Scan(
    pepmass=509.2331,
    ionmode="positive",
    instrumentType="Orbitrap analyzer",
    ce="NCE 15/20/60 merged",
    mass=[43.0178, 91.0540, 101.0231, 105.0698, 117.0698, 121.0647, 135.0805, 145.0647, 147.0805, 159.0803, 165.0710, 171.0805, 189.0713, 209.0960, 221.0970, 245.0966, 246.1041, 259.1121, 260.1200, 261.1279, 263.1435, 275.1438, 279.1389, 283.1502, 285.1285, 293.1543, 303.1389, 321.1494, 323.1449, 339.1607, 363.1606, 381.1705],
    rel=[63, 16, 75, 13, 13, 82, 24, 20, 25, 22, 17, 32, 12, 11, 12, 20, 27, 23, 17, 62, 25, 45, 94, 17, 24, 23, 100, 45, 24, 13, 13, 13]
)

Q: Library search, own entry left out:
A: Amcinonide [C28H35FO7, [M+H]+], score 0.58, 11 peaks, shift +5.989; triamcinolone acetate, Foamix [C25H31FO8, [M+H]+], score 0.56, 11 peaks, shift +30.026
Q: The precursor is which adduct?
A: [M+H]+
Q: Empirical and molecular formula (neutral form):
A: C27H34F2O7
Q: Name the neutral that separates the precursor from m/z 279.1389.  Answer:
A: C11H15FO4
Q: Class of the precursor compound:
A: Steroids and steroid derivatives / Pregnane steroids
Q: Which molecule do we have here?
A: difluprednate
Q: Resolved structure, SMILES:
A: CCCC(=O)OC1(C(=O)COC(C)=O)CCC2C3CC(F)C4=CC(=O)C=CC4(C)C3(F)C(O)CC21C
